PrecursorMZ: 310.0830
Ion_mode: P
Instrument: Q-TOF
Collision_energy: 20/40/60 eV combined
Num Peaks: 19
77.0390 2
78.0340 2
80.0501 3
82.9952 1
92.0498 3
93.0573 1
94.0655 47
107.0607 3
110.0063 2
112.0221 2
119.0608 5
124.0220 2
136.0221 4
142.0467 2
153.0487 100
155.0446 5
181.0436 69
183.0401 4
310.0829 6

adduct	[M+H]+
neutral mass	309.0747
formula	C14H13F2N3OS
fragments	181.0436 C8H9N2OS+; 136.0221 C7H6NS+; 92.0498 C6H6N+
smiles	Cc1cc(C)nc(SCC(=O)Nc2ccc(F)c(F)c2)n1
